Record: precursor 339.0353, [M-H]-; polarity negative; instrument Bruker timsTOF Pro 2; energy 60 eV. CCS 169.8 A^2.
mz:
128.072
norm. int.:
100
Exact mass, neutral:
340.0423
Formula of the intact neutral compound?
C14H17BrN2O3
Exercise: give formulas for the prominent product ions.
128.072 C6H10NO2-
Which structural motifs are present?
carboxylic acid; urea; benzene ring; piperidine; aryl bromide
Best-matching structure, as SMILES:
c1ccc(Br)c(CNC(=O)N2CCCC(C(=O)O)C2)c1
